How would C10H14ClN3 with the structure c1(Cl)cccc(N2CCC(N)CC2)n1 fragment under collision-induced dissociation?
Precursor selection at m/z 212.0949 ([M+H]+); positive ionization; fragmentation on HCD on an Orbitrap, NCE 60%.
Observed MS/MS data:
# Peak m/z	Intensity
55.0541	38
67.0541	4
104.0494	3
105.0446	24
111.9948	3
114.0105	2
131.0604	8
132.0682	5
141.0215	100
149.0712	2
153.0216	3
167.0374	16
